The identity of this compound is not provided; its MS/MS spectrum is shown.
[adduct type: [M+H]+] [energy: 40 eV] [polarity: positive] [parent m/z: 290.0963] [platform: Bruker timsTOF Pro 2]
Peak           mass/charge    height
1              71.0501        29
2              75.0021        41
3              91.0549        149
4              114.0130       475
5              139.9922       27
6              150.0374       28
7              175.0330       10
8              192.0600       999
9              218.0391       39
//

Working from [M+H]+: M = 290.0963 - 1.0073 = 289.0890 Da.
Accurate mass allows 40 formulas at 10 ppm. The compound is C14H15N3O2S (+1.8 ppm, 9 rings plus double bonds).
The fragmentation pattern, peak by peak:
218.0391 C10H8N3OS+, loss of C4H8O
192.0600 C9H10N3S+, loss of C5H6O2
114.0130 C3H4N3S+, loss of C11H12O2
91.0549 C7H7+, loss of C7H9N3O2S; benzyl/tropylium
Matched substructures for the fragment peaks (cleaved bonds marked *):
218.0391 *C(=O)Nc1nnc(Cc2ccccc2)s1
192.0600 *Nc1nnc(Cc2ccccc2)s1
114.0130 *Cc1nnc(N*)s1
91.0549 *Cc1ccccc1
What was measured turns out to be N(C(=O)C1CCCO1)c1nnc(Cc2ccccc2)s1, i.e. C14H15N3O2S.
